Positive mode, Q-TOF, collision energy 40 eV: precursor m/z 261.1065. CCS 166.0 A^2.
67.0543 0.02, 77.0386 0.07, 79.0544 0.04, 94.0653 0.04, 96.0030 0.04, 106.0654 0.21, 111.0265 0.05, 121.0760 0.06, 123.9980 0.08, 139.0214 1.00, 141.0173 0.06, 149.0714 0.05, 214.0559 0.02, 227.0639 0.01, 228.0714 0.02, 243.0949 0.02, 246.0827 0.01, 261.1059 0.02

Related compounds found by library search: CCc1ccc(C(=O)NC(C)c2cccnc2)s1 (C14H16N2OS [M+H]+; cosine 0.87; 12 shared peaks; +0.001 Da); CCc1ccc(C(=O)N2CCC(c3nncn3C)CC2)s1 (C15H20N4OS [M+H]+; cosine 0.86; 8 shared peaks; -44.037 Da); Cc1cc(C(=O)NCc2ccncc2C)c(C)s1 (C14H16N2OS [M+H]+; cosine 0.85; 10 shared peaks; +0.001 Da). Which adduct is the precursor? [M+H]+. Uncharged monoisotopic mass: 260.0983. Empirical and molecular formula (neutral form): C14H16N2OS. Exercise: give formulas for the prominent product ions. 149.0714 C8H9N2O+; 139.0214 C7H7OS+; 123.9980 C6H4OS+; 121.0760 C7H9N2+; 111.0265 C6H7S+; 106.0654 C7H8N+; 94.0653 C6H8N+; 77.0386 C6H5+. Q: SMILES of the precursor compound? CCc1ccc(C(=O)NCc2ccc(C)nc2)s1.
